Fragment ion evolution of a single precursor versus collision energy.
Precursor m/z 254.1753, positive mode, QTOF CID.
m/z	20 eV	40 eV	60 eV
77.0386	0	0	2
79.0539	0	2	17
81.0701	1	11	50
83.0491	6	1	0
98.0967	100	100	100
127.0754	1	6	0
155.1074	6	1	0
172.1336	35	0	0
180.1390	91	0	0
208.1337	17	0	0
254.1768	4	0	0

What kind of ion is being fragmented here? [M+H]+. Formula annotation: C14H23NO3. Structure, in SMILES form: CCOC(=O)C1(NC(=O)C2CCC2)CCCCC1.
